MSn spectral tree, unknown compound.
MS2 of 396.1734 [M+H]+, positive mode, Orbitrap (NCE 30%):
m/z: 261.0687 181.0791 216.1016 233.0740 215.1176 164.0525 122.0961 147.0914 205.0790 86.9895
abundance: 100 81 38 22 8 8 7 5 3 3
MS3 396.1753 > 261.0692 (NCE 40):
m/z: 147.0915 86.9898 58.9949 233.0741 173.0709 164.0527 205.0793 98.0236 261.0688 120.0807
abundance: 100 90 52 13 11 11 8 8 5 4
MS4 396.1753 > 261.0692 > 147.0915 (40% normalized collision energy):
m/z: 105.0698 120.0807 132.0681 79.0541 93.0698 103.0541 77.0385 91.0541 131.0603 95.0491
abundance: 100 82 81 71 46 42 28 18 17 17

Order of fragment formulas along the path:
C22H26N3O2S+ -(C9H13N)-> C13H13N2O2S+ -(C4H2O2S)-> C9H11N2+
Formula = C22H25N3O2S
Smiles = Cc1cc(C)c(NC(=O)CC2SC(Nc3ccc(C)c(C)c3)=NC2=O)c(C)c1
